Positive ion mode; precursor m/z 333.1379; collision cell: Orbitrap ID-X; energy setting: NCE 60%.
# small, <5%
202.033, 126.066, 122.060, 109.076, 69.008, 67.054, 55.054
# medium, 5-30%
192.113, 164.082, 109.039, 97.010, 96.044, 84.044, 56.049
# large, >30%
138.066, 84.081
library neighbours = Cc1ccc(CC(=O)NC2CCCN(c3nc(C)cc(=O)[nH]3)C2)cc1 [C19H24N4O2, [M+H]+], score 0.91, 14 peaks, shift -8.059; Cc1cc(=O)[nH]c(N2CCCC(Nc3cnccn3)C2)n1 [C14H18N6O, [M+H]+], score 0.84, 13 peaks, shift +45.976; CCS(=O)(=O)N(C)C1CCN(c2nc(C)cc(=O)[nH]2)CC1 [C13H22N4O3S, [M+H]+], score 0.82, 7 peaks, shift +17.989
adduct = [M+H]+
formula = C16H20N4O2S
smiles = Cc1cc(=O)nc(N2CCC(NC(=O)Cc3cccs3)CC2)[nH]1
